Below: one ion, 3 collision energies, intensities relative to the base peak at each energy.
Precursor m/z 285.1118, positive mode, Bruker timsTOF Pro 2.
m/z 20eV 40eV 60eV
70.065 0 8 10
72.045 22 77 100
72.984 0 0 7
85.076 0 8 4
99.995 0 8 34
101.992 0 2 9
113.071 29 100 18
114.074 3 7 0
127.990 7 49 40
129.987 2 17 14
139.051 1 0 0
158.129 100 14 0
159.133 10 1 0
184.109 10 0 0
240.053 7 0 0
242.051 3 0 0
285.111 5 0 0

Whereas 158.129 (C7H16N3O+) is the most intense fragment under gentle conditions, 72.045 (C3H6NO+) prevails under harsh ones.
What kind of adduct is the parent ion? [M+H]+
Fragmentation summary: 184.109 C8H14N3O2+; 158.129 C7H16N3O+; 127.990 C5H3ClNO+; 113.071 C5H9N2O+; 99.995 C4H3ClN+; 72.045 C3H6NO+; 70.065 C4H8N+
Best-fit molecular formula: C12H17ClN4O2
In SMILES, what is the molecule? CN(C)C(=O)N1CCN(C(=O)c2cc(Cl)c[nH]2)CC1
